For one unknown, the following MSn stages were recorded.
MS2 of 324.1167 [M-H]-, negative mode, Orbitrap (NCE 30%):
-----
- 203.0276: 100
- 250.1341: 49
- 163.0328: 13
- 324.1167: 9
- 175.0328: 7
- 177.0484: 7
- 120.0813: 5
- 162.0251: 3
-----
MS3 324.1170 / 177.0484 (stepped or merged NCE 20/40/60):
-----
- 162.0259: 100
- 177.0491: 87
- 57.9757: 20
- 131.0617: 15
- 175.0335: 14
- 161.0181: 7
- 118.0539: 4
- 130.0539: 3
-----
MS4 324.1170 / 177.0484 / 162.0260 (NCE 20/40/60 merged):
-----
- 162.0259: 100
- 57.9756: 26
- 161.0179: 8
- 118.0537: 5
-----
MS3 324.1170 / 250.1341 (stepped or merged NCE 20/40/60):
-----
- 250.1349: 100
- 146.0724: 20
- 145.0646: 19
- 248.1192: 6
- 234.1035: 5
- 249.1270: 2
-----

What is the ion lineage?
C18H18N3OS-, minus C9H9NO gives C9H9N2S-, minus CH3 gives C8H6N2S-
- What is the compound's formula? C18H19N3OS
- Give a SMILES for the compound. Cc1ccc2nc(SCC(=O)Nc3ccc(C)c(C)c3)[nH]c2c1
